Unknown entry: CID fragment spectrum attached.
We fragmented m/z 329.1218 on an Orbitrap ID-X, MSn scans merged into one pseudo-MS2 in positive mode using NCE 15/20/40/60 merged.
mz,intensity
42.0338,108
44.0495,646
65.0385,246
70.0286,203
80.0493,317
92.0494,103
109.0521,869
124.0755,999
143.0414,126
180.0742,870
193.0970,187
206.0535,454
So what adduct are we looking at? [M+H]+. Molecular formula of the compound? C14H15F3N4O2. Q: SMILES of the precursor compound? COc1cccc(NC(=O)NCCn2ccc(C(F)(F)F)n2)c1.
